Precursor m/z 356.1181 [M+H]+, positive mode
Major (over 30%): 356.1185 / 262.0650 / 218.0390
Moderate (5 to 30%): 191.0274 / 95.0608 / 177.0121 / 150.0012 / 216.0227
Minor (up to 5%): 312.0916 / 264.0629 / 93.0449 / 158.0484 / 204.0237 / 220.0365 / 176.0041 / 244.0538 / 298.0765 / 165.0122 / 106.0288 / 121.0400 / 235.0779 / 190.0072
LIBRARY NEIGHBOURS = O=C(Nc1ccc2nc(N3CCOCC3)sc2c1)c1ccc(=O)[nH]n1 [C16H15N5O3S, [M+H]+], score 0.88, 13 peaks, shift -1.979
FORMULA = C17H17N5O2S
GROUPS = amide, benzene ring, morpholine, thiazole
SMILES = Cc1cnc(C(=O)Nc2ccc3nc(N4CCOCC4)sc3c2)cn1
INSTRUMENT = Bruker timsTOF Pro 2
COLLISION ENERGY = 20/40/60 eV combined
CCS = 190.5
